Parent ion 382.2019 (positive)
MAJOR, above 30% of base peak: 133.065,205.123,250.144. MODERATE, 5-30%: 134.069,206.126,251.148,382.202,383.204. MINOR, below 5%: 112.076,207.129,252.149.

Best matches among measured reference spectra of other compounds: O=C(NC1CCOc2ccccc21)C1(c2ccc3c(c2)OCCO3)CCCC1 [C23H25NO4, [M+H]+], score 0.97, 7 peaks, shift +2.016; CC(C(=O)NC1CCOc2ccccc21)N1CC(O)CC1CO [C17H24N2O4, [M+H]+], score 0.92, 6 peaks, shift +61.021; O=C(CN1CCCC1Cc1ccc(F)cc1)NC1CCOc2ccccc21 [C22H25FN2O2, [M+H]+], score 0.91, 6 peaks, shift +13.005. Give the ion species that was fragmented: [M+H]+. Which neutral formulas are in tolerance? C15H29ClFN5O3 (+0.9 ppm), C16H24F5N5 (-1.5 ppm), C23H27NO4 (+1.6 ppm); 55 CHNOPSFCl formulas within 10 ppm. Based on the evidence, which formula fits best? C23H27NO4. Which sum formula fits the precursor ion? C23H28NO4+. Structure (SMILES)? COc1ccc(C2(C(=O)NC3CCc4c(O)cccc43)CCCC2)cc1OC. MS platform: Bruker timsTOF Pro 2. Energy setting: 20 eV. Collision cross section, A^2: 196.4.
